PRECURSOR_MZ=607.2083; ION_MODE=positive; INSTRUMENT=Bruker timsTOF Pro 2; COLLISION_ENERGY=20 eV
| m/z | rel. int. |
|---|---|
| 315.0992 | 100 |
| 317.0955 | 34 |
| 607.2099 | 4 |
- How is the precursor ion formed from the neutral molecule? [2M+Na]+
- What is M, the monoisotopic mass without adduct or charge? 292.1091
- Assigned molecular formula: C14H17ClN4O
- DBE: 8
